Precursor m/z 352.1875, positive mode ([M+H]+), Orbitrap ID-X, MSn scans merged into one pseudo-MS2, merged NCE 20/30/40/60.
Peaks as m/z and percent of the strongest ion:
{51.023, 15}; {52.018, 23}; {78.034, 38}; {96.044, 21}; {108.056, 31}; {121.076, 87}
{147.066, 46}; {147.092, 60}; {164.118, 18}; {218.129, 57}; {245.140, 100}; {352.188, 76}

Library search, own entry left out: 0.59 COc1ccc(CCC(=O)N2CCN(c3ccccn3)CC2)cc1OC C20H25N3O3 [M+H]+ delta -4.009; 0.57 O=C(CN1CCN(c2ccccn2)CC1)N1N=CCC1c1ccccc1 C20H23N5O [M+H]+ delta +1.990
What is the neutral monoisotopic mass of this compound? 351.1808
Formula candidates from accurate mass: C14H26FN3O6 (-1.0 ppm), C18H21N7O (-1.5 ppm), C13H21F4N7 (+2.2 ppm); 19 CHNOPSFCl formulas within 5 ppm
Composition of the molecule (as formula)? C18H21N7O
Major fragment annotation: 245.140 C13H17N4O+; 147.092 C9H11N2+; 121.076 C7H9N2+
Top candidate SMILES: O=C(CCNc1cnc2cnccn12)N1CCN(c2ccccn2)CC1
Molecule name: 3-({IMIDAZO[1,2-A]PYRAZIN-3-YL}AMINO)-1-[4-(PYRIDIN-2-YL)PIPERAZIN-1-YL]PROPAN-1-ONE
